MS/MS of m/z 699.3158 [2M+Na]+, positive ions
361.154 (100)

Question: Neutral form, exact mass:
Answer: 338.1630
Question: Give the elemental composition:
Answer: C20H22N2O3
Question: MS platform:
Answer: Bruker timsTOF Pro 2
Question: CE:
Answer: 20/40/60 eV combined
Question: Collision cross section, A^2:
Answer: 266.3
